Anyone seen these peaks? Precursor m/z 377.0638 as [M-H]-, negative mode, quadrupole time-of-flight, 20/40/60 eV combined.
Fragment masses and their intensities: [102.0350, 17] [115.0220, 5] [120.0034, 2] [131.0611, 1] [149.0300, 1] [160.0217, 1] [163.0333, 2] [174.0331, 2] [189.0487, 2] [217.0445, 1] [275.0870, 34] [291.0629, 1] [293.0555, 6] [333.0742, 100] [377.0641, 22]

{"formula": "C17H18N2O4S2", "smiles": "O=C(O)c1csc(-c2cccc(CNC(=O)C3(O)CCSCC3)c2)n1"}
